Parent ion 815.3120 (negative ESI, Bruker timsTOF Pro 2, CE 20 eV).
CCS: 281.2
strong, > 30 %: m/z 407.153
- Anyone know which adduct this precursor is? [2M-H]-
- Candidate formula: C22H21FN4O3
- Sum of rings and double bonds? 14
